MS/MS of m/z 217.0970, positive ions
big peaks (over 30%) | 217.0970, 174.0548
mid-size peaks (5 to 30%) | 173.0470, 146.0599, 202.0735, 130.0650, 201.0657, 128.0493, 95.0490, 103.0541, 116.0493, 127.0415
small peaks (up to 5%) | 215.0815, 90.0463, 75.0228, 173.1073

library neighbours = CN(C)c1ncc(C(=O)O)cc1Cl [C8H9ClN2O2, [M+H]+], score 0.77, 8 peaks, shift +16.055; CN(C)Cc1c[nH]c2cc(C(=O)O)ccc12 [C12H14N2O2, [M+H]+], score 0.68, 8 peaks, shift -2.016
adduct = [M+H]+
formula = C12H12N2O2
fragments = 202.0735 C11H10N2O2+, 201.0657 C11H9N2O2+, 174.0548 C10H8NO2+, 173.0470 C10H7NO2+, 146.0599 C9H8NO+, 130.0650 C9H8N+, 128.0493 C9H6N+, 127.0415 C9H5N+
neutral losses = CH3 (a methyl radical) to 202.0735
groups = carboxylic acid, benzene ring, pyridine
smiles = CN(C)c1cc(C(=O)O)c2ccccc2n1
instrument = Orbitrap ID-X, MSn scans merged into one pseudo-MS2
collision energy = NCE 20/40/45/60 merged
